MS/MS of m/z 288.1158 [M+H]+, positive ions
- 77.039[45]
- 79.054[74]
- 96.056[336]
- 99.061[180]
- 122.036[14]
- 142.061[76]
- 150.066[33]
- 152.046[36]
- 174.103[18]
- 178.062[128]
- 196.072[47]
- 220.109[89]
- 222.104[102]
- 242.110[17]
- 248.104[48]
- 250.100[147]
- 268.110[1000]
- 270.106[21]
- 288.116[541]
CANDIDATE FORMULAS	C12H15F2N3O3 (+1.3 ppm), C15H17N3OS (-2.5 ppm), C10H14F5N3O (+9.8 ppm); 29 CHNOPSFCl formulas within 10 ppm
FORMULA	C12H15F2N3O3
PRECURSOR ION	C12H16F2N3O3+
SMILES	O=C(O)Cn1ccc(NC(=O)C2CCC(F)(F)CC2)n1
INSTRUMENT	Bruker timsTOF Pro 2
COLLISION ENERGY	stepped 20/40/60 eV
CCS	168.5
